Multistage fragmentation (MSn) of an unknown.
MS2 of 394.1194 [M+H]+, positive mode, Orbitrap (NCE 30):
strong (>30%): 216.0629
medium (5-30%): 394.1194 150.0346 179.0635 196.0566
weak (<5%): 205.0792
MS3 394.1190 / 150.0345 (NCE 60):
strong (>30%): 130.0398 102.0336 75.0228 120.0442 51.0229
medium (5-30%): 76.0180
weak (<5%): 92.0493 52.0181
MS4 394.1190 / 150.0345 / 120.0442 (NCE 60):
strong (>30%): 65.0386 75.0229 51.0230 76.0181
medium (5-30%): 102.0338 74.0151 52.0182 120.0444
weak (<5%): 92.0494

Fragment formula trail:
C19H19F3N3OS+, minus C11H14F2N2S gives C8H5FNO+
FORMULA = C19H18F3N3OS
SMILES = Cc1nn(CCNC(=O)c2ccccc2C(F)(F)F)c(C)c1-c1cccs1
